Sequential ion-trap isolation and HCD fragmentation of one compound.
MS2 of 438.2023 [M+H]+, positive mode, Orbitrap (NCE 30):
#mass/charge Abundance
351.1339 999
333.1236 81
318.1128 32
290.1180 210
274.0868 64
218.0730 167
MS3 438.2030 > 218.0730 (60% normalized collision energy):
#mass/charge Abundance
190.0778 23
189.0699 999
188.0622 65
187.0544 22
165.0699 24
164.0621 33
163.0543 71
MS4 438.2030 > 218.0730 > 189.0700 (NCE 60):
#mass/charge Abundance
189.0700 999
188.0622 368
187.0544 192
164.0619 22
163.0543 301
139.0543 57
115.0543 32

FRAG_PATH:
C24H28N3O5+ -(C8H18N3O4)-> C16H10O+ -(CHO)-> C15H9+
Question: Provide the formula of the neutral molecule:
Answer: C24H27N3O5
Question: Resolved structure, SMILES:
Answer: CC(O)C(NC(=O)c1ccc(C#Cc2ccc(CN3CCOCC3)cc2)cc1)C(=O)NO
